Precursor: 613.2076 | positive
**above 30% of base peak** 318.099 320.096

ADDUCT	[2M+Na]+
FORMULA	C14H18ClN3O2
PRECURSOR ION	C28H36Cl2N6NaO4+
INSTRUMENT	Bruker timsTOF Pro 2
COLLISION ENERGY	20 eV
CCS	236.5
